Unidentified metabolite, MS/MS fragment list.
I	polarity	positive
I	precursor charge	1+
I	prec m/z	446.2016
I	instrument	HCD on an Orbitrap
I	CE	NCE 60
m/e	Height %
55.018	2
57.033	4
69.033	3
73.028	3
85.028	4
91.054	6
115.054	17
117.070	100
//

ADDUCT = [M+NH4]+
PRECURSOR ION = C20H32NO10+
FORMULA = C20H28O10
CLASS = Fatty Acyls / Fatty acyl glycosides
NP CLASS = Shikimates and Phenylpropanoids / Phenylpropanoids (C6-C3) / Cinnamic acids and derivatives
SMILES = c1(C=CCOC2OC(COC3OC(CO)C(O)C3O)C(O)C(O)C2O)ccccc1
NAME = Rosarin
MAIN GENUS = Rhodiola
